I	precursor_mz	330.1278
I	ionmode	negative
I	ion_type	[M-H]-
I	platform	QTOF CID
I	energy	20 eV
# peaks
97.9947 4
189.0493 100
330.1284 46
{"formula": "C17H21N3O2S", "smiles": "C1(NC(=O)Nc2nc(Cc3ccccc3)cs2)CCC(O)CC1"}
